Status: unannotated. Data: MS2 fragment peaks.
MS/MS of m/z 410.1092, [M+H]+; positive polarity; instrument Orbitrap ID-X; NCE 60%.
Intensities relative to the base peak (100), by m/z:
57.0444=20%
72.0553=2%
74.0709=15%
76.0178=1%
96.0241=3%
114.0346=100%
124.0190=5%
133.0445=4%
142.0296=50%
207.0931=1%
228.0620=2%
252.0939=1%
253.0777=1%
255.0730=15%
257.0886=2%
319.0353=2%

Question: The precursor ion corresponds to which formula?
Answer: C17H18F2N5O3S+
Question: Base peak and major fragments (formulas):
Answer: 255.0730 C15H9F2N2+; 133.0445 C9H6F+; 124.0190 C6H3FNO+; 96.0241 C5H3FN+; 74.0709 C2H8N3+; 57.0444 C2H5N2+
Question: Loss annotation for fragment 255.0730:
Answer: C2H9N3O3S
Question: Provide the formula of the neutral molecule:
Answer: C17H17F2N5O3S
Question: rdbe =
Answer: 11
Question: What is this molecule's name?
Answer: Verubecestat
Question: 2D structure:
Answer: CN1C(N)=NC(C)(c2cc(NC(=O)c3ccc(F)cn3)ccc2F)CS1(=O)=O
